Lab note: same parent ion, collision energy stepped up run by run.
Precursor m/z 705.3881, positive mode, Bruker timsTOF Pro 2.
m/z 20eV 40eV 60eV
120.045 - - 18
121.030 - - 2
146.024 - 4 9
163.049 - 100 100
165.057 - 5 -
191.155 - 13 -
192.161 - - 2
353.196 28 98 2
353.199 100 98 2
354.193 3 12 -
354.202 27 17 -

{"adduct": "[2M+H]+", "fragments": "353.196 C20H25N4O2+; 191.155 C12H19N2+; 163.049 C8H7N2O2+; 120.045 C7H6NO+", "formula": "C20H24N4O2", "smiles": "Cc1cccc(N2CCN(C(=O)c3ccc(NC(N)=O)cc3)CC2C)c1"}
